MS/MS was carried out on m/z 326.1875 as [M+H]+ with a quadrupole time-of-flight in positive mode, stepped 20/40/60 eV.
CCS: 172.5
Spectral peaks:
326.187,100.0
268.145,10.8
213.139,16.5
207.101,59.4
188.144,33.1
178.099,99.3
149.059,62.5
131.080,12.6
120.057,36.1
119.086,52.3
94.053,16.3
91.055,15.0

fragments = 207.101 C10H13N3O2+, 178.099 C9H12N3O+, 119.086 C9H11+
formula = C19H23N3O2
rdbe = 10
smiles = Cc1ccc(C)c(C2CN(C(=O)c3ccc(C)nn3)C(C)CO2)c1
